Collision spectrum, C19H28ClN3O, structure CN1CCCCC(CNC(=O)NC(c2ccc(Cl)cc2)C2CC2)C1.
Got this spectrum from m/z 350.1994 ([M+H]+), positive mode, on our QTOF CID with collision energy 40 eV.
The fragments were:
124.113 4
125.016 16
126.128 33
128.063 6
129.071 39
130.078 71
165.047 100
169.134 76
Collision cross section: 185.0
